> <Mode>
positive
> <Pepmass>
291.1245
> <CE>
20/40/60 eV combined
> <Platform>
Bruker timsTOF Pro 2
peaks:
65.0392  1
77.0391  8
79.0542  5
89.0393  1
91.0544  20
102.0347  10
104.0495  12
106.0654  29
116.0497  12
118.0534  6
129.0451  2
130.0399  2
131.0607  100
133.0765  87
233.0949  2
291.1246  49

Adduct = [M+H]+
Formula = C17H14N4O
Smiles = Cc1ccccc1-c1noc(CNc2cccc(C#N)c2)n1
